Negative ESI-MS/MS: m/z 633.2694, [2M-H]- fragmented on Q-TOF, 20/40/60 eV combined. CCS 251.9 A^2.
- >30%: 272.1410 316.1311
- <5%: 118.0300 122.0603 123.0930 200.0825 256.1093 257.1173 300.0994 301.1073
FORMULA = C16H19N3O4
PRECURSOR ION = C32H37N6O8-
SMILES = COc1cc(NC(=O)c2cn(C(C)C)nc2C)ccc1C(=O)O
